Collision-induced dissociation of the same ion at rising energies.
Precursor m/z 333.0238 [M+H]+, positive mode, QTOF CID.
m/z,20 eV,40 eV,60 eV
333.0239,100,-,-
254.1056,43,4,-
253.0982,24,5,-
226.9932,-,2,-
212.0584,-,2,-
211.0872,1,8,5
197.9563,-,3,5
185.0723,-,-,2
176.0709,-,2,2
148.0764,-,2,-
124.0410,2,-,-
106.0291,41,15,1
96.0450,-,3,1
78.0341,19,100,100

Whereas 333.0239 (C15H14BrN2O2+) is the most intense fragment under gentle conditions, 78.0341 (C5H4N+) prevails under harsh ones.
Neutral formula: C15H13BrN2O2
Any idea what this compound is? 6-bromo-2-methyl-4-(pyridine-2-carbonyl)-3,4-dihydro-2H-1,4-benzoxazine
Give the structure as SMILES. CC1CN(C(=O)c2ccccn2)c2cc(Br)ccc2O1
